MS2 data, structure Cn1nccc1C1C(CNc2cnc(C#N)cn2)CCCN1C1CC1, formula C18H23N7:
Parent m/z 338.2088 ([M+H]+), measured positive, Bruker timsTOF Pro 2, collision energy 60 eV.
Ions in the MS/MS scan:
94.0657 18 C6H8N+
95.0615 100 C5H7N2+
104.0249 21 C5H2N3+
106.0407 38 C5H4N3+
108.0815 17 C7H10N+
109.0775 27 C6H9N2+
119.0630 20 C7H7N2+
121.0779 20 C7H9N2+
122.0972 18 C8H12N+
136.1131 20 C9H14N+
149.1085 22 C9H13N2+
CCS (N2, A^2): 185.7
